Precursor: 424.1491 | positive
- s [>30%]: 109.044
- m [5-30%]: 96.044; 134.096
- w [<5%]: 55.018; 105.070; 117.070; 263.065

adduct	[M+H]+
formula	C23H22FN3O2S
precursor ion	C23H23FN3O2S+
fragments	134.096 C9H12N+; 109.044 C7H6F+; 96.044 C5H6NO+
smiles	Cc1[nH]c(SCc2ccccc2F)nc(=O)c1CC(=O)N1CCc2ccccc2C1
instrument	Orbitrap ID-X
collision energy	NCE 60%
